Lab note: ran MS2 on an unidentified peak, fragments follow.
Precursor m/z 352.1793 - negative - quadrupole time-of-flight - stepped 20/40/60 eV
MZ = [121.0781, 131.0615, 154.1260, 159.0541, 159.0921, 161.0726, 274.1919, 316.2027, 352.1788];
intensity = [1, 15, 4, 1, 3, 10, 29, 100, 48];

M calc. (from [M+Cl]-): 352.1793 - 34.9694 = 317.2099 Da
Mass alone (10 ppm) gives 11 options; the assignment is C18H27N3O2, error -1.4 ppm, RDBE 7.
Candidate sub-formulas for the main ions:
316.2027 C18H26N3O2-, loss of hydrogen chloride (ClH)
274.1919 C16H24N3O-, loss of C2H3ClO
161.0726 C9H9N2O-, loss of C9H18ClNO
131.0615 C8H7N2-, loss of C10H20ClNO2
Substructures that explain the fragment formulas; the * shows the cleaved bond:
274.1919 *Nc1ccc(C)cc1NCC(=O)NC1CCC(C)CC1
161.0726 *Nc1cc(C)ccc1NC(C)=O
131.0615 *CNc1cc(C)ccc1N*
Solution: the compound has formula C18H27N3O2 and SMILES CC(=O)Nc1ccc(C)cc1NCC(=O)NC1CCC(C)CC1.
